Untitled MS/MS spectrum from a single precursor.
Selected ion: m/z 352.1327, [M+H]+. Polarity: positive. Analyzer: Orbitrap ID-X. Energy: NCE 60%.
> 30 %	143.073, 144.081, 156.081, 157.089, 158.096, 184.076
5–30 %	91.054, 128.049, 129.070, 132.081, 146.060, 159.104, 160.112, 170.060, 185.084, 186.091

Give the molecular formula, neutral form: C16H21N3O4S
Structure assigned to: N-{3-ETHYL-4-[3-(ETHYLSULFAMOYL)-4-METHYLPHENYL]-1,2-OXAZOL-5-YL}ACETAMIDE
Any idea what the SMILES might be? CCNS(=O)(=O)c1cc(-c2c(CC)noc2NC(C)=O)ccc1C
